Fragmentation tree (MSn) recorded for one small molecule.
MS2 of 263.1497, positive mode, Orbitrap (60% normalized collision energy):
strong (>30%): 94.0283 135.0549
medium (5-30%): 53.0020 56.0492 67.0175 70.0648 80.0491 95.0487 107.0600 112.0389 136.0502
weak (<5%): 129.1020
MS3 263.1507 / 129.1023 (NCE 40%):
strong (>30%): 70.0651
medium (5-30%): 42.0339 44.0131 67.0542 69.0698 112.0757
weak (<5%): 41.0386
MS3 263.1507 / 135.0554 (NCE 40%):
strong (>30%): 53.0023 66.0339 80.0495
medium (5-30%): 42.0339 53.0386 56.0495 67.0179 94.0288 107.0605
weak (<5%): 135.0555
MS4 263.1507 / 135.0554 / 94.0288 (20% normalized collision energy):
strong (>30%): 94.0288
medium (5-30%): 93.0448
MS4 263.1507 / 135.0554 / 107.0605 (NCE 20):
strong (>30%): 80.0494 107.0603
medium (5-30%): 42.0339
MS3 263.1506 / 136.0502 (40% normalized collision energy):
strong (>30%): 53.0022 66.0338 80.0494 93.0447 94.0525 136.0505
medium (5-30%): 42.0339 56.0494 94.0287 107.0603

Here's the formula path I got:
C13H19N4O2+, minus C7H6N2O gives C6H13N2O+
C13H19N4O2+, minus C6H12N2O gives C7H7N2O+, minus C2H3N gives C5H4NO+
C13H19N4O2+, minus C6H12N2O gives C7H7N2O+, minus CO gives C6H7N2+
C13H19N4O2+, minus C7H13NO gives C6H6N3O+
Question: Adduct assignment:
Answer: [M+H]+
Question: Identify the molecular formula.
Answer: C13H18N4O2
Question: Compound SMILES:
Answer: Cc1ncc(C(=O)NC2(CC(N)=O)CCC2)c(C)n1
